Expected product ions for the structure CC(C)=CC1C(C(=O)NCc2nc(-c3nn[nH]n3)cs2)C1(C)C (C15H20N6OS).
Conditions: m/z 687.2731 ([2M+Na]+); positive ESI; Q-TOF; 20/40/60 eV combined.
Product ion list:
355.1318 100
175.1219 2
173.0472 5
CCS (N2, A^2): 253.2
